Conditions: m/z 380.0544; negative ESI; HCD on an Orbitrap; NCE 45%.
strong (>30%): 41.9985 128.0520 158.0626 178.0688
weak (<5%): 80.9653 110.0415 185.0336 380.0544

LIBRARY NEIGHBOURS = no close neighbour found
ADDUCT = [M-H]-
CANDIDATE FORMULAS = C15H18ClF2NO4S (+1.0 ppm), C19H15N3O2S2 (+2.9 ppm), C12H16ClF4NO6 (+3.8 ppm), C14H21FNO4PS2 (-4.4 ppm); 79 CHNOPSFCl formulas within 5 ppm
FORMULA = C15H18ClF2NO4S
GROUPS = amide; sulfonamide; benzene ring; aryl chloride
SMILES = c1ccc(CCS(=O)(=O)NC(=O)C(F)(F)C2CCOCC2)cc1Cl
